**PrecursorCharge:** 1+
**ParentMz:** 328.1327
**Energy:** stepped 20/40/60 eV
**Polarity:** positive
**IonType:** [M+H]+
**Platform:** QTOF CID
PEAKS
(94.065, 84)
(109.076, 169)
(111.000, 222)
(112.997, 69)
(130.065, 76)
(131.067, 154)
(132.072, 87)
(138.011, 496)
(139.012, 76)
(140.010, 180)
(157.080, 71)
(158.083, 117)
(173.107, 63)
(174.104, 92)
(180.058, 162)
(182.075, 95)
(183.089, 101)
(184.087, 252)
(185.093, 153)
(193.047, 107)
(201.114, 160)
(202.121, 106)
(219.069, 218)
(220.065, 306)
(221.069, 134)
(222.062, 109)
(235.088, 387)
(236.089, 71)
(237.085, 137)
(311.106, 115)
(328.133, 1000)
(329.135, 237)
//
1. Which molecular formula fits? C17H18ClN5
2. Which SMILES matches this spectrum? CC(C)c1c(NCc2cncnc2)cnn1-c1ccccc1Cl
